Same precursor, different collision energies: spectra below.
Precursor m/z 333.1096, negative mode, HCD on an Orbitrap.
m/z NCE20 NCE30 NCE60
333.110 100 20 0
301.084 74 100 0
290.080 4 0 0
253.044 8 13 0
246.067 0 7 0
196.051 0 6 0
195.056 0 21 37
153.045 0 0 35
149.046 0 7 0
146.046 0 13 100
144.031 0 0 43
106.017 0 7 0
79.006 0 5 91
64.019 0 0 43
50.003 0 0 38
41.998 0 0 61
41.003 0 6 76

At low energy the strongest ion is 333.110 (C17H13N6O2-), but at high energy 146.046 (C6H4N5-) outgrows it.
- Adduct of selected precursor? [M-H]-
- Annotate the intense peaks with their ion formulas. 301.084 C16H9N6O-; 153.045 C10H5N2-; 146.046 C6H4N5-; 144.031 C6H2N5-; 41.998 CNO-; 41.003 C2HO-
- Predicted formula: C17H14N6O2
- Structure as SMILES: C(NC(=O)c1ccc2ncccc2c1)c1nnc2ccc(OC)nn12
